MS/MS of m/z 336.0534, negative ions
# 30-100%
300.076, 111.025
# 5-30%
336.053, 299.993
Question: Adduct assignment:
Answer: [M+Cl]-
Question: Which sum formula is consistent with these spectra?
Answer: C13H11F4N3O
Question: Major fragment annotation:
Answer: 300.076 C13H10F4N3O-, 111.025 C6H4FO-
Question: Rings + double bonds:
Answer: 8
Question: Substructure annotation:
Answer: benzene ring, pyrimidine, trifluoromethyl, aryl fluoride
Question: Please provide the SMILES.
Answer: Fc1ccc(OCCNc2cc(C(F)(F)F)ncn2)cc1
Question: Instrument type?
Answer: Orbitrap ID-X
Question: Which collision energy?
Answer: 15% (normalized)
